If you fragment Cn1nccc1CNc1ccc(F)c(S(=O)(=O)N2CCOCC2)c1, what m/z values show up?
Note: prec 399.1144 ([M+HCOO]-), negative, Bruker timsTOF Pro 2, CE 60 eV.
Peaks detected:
S [> 30 %]: 150.0226 [C4H8NO3S-], 202.0798 [C11H9FN3-]. M [5–30 %]: 64.9707 [HO2S-], 81.0459 [C4H5N2-], 94.0228 [C6H3F-], 95.0310 [C6H4F-], 102.0329 [C7H4N-], 119.0344, 120.0256 [C7H3FN-], 121.0328, 122.0408 [C7H5FN-], 135.0535, 141.9869, 160.0758, 182.0714 [C11H8N3-], 202.0734.
CCS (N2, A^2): 185.7
